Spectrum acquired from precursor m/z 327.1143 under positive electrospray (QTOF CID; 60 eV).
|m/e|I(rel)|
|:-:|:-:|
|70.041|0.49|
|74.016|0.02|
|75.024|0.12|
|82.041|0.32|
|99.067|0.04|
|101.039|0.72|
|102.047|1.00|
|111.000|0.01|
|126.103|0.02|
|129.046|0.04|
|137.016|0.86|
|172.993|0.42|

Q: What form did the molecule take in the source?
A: [M+H]+
Q: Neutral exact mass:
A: 326.1065
Q: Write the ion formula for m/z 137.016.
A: C8H6Cl+
Q: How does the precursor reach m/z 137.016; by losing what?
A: C7H15ClN4
Q: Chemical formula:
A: C15H20Cl2N4
Q: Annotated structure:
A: CC(C)Cn1ncnc1CNC(C)c1ccc(Cl)cc1Cl
